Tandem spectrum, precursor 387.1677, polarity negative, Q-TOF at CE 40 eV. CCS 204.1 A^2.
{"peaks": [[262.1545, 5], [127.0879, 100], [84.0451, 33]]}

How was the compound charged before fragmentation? [M+HCOO]-. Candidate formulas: C18H22N4O3 (+0.9 ppm), C11H28ClN6O2P (-1.4 ppm), C18H22F4N2 (-7.1 ppm); 49 CHNOPSFCl formulas within 10 ppm. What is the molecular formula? C18H22N4O3. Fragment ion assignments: 127.0879 C6H11N2O-, 84.0451 C4H6NO-. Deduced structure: CNC(=O)C1CCN(C(=O)NCc2coc(-c3ccc(C)cc3)n2)C1.
